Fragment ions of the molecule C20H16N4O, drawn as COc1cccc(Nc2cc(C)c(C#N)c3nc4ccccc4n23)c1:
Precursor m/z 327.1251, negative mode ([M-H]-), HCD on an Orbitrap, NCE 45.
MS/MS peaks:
327.1248	309	C20H15N4O-
312.1013	403	C19H12N4O-
311.0935	999	C19H11N4O-
284.1062	66
